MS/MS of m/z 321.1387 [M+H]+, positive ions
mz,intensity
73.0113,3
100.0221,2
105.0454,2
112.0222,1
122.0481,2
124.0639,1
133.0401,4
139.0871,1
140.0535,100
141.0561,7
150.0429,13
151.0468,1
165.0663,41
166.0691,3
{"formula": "C15H20N4O2S", "fragments": "165.0663 C8H9N2O2+, 150.0429 C7H6N2O2+, 140.0535 C7H10NS+, 133.0401 C7H5N2O+", "smiles": "COc1ccc(NC(=O)NC(C)(C)c2nc(C)cs2)c(C)n1", "instrument": "Bruker timsTOF Pro 2", "collision_energy": "40 eV", "ccs": "176.5"}
